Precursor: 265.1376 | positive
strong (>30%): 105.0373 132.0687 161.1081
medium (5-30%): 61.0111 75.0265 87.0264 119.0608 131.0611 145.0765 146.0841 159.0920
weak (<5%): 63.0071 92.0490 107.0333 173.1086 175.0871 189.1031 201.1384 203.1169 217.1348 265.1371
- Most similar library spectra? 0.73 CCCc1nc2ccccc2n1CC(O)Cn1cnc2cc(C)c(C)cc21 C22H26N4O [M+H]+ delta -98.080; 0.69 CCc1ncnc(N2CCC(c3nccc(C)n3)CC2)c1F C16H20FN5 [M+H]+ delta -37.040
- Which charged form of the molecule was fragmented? [M+H]+
- Give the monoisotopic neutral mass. 264.1296
- Which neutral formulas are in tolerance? C14H20N2OS (+2.6 ppm), C12H25O2PS (-3.7 ppm), C6H16F4N6O (-7.0 ppm), C7H17FN8S (+8.4 ppm), C16H18F2O (-8.5 ppm); 16 CHNOPSFCl formulas within 10 ppm
- What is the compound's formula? C14H20N2OS
- Calculate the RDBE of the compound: 6
- Resolved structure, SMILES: CCCc1nc2ccccc2n1CC(O)CSC
- Compound: 1-(methylsulfanyl)-3-(2-propyl-1H-1,3-benzodiazol-1-yl)propan-2-ol
- Instrument: Bruker timsTOF Pro 2
- Collision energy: 40 eV
- Collision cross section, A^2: 161.9
